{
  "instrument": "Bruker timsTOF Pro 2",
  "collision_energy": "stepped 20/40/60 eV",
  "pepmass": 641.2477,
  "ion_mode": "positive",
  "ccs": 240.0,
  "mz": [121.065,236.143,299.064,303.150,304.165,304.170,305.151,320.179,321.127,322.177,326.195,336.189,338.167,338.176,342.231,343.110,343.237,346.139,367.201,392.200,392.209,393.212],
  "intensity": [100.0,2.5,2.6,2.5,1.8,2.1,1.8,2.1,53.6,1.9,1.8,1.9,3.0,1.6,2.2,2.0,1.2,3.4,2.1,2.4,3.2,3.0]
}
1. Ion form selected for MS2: [2M+H]+
2. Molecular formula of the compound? C16H20N2O3S
3. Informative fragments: 121.065 = methoxybenzyl
4. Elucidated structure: COc1ccc(CNC(C)c2ccc(S(N)(=O)=O)cc2)cc1
